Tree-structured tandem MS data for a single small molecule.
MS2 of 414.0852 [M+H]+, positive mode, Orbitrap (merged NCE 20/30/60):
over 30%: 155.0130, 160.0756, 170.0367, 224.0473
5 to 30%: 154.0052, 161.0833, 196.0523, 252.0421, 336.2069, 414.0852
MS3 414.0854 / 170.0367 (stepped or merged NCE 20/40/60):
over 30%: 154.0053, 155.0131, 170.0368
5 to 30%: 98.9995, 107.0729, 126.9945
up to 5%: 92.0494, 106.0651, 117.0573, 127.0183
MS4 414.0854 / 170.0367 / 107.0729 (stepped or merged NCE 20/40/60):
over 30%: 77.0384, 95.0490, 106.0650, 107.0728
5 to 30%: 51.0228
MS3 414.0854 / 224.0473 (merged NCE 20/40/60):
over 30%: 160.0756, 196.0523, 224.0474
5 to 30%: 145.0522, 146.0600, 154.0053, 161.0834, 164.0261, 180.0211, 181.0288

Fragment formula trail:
C20H17ClN3O5+, minus C12H8N2O4 gives C8H9ClNO+, minus CClO gives C7H9N+
C20H17ClN3O5+, minus C9H6N2O3 gives C11H11ClNO2+
Give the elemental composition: C20H16ClN3O5
Identify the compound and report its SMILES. COc1ccc(Cl)cc1N1CC(c2nc(-c3ccc4c(c3)OCO4)no2)CC1=O
